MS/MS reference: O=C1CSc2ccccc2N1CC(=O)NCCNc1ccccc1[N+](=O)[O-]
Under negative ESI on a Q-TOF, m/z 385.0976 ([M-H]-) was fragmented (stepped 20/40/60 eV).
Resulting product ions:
Large: [133.041 [C7H5N2O-]	164.017 [C8H6NOS-]]
Medium: [117.046 [C7H5N2-]	121.041 [C6H5N2O-]	132.033 [C7H4N2O-]	134.007 [C7H4NS-]	144.057 [C8H6N3-]	385.098 [C18H17N4O4S-]]
Collision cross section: 186.4
